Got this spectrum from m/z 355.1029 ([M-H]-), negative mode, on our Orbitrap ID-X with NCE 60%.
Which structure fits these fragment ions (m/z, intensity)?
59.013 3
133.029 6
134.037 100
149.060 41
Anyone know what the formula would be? C16H20O9. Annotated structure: COc1ccc(C=CC(=O)O)c(OC2OC(CO)C(O)C(O)C2O)c1. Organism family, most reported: Asteraceae.
